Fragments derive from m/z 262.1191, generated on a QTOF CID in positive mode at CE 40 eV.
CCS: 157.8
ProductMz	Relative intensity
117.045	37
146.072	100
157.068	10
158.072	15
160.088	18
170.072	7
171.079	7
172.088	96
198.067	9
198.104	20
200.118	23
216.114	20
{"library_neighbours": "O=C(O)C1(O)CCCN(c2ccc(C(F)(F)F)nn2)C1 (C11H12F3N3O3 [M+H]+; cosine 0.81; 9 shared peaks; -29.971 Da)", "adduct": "[M+H]+", "formula": "C13H15N3O3", "groups": "carboxylic acid, alcohol, nitrile, pyridine, piperidine", "smiles": "Cc1nc(N2CCCC(O)(C(=O)O)C2)ccc1C#N"}
